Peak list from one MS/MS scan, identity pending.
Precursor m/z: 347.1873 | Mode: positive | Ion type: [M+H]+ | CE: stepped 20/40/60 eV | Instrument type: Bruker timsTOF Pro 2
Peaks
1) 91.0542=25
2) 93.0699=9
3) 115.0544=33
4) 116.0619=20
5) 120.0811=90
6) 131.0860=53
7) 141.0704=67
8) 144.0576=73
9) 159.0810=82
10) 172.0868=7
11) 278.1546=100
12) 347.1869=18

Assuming [M+H]+, what neutral mass results? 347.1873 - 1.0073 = 346.1800 Da.
The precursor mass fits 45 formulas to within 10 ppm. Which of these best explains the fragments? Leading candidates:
C18H23FN4O2 -1.4 ppm, 100%
C21H22N4O +1.9 ppm, 100%
C11H20F2N10O +3.1 ppm, 88%
Parsimony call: C21H22N4O (+1.9 ppm, RDBE 13) beats C18H23FN4O2, which covers the fragments equally but needs more heteroatom kinds.
Fragment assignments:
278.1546 C19H20NO+, loss of C2H3N3
159.0810 C11H11O+, loss of C10H12N4
141.0704 C11H9+, loss of C10H14N4O
131.0860 C10H11+, loss of C11H12N4O
120.0811 C8H10N+, loss of C13H13N3O
115.0544 C9H7+, loss of C12H16N4O
91.0542 C7H7+, loss of C14H16N4O; benzyl/tropylium
Fragment-to-structure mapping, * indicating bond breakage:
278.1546 *Cc1ccccc1CNC(=O)C1CC1c1ccccc1C
159.0810 *C(=O)C1CC1c1ccccc1C
131.0860 *C1CC1c1ccccc1C
120.0811 *Cc1ccccc1CN*
Record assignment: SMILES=Cc1ccccc1C1CC1C(=O)NCc1ccccc1Cn1cncn1; formula=C21H22N4O
